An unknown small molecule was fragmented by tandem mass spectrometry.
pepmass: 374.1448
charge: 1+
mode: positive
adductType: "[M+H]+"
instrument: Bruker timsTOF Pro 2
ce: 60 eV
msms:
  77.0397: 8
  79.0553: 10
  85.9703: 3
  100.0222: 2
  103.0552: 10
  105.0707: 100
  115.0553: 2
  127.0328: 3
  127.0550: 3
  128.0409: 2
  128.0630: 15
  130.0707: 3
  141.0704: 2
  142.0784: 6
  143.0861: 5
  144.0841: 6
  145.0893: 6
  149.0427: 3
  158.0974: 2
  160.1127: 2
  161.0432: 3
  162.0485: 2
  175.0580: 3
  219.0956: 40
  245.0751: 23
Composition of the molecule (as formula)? C18H20FN5OS. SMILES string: Cc1cccc(Cc2sc(NC(=O)Nc3cnn(CCF)c3)nc2C)c1.
